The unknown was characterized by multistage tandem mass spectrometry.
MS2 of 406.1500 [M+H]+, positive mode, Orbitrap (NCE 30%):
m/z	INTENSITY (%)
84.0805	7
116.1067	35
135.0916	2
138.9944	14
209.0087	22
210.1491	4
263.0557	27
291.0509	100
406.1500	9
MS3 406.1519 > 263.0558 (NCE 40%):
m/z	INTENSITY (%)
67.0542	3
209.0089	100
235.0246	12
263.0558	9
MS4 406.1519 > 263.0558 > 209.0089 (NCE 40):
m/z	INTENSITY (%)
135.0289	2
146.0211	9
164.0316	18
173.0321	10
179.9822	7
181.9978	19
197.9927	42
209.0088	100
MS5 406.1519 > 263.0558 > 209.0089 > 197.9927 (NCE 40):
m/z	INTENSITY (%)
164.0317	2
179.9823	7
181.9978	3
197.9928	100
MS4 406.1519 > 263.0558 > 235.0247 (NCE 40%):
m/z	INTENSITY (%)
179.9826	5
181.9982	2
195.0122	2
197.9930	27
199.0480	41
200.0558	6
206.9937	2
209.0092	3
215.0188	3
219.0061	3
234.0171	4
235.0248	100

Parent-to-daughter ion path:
C18H24ClF3N3O2+ -(C7H13NO2)-> C11H11ClF3N2+ -(C4H6)-> C7H5ClF3N2+
C18H24ClF3N3O2+ -(C7H13NO2)-> C11H11ClF3N2+ -(C2H4)-> C9H7ClF3N2+
{"formula": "C18H23ClF3N3O2", "smiles": "COC1CCCN(C(=O)C2CCN(c3ncc(C(F)(F)F)cc3Cl)CC2)C1"}
